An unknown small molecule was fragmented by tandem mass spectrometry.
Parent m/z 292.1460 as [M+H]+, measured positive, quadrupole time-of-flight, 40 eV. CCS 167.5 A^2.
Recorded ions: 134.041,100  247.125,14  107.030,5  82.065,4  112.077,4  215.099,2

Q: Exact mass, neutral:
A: 291.1383
Q: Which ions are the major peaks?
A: 247.125 C14H16FN2O+, 134.041 C8H5FN+, 107.030 C7H4F+
Q: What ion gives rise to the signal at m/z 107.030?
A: C7H4F+
Q: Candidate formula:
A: C15H18FN3O2
Q: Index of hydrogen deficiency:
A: 8
Q: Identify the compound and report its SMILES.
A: c1(F)ccc(CN2CCC(C(O)C(N)=O)CC2)cc1C#N
